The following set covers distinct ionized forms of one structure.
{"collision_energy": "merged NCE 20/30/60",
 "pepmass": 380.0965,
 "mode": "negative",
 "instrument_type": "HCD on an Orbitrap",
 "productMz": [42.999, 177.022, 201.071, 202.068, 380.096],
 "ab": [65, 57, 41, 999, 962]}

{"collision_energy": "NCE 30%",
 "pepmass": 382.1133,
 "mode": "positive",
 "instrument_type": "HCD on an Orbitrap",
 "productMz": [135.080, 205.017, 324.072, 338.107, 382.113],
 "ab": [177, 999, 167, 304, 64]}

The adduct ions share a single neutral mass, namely 381.1038 from 380.0965 as [M-H]-; 381.1060 from 382.1133 as [M+H]+.
FORMULA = C19H17BClN3O3
FRAGMENTS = from the [M-H]- precursor, 202.068 C10H9BNO3-; 177.022 C9H6ClN2-; 42.999 BO2-
SMILES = CC1(C)OB(O)c2cc(NC(=O)c3ccc(-n4cccn4)cc3Cl)ccc21
